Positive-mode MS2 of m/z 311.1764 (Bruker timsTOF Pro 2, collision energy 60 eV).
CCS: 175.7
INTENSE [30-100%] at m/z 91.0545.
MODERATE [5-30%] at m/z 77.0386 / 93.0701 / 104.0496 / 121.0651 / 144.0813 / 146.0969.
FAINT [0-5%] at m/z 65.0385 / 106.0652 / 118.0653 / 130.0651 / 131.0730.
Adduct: [M+H]+
Neutral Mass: 310.1681
Formula: C19H22N2O2
Fragments: 146.0969 C10H12N+; 121.0651 C8H9O+; 104.0496 C7H6N+; 91.0545 C7H7+; 77.0386 C6H5+
Smiles: c1ccc(OC)c(CC(=O)NC2CCN(c3ccccc3)C2)c1
